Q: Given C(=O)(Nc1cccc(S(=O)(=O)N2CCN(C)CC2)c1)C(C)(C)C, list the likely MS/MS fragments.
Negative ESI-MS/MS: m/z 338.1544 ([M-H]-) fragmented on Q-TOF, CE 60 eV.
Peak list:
(63.964,6) O2S-; (90.035,6) C6H4N-; (118.030,42) C7H4NO-; (118.033,5) C4H8NOS-; (175.101,100) C11H13NO-
